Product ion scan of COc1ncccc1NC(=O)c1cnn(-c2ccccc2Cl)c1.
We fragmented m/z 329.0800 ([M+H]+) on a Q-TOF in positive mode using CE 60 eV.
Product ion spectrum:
[111.000,64%] (C6H4Cl+)
[114.034,41%]
[115.041,26%]
[118.029,17%]
[123.000,33%]
[138.011,56%]
[141.045,33%] (C9H5N2+)
[142.053,94%] (C9H6N2+)
[150.011,84%]
[163.006,17%]
[170.048,19%]
[177.022,20%] (C9H6ClN2+)
[178.006,22%]
[179.008,20%]
[205.017,100%] (C10H6ClN2O+)
CCS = 182.9
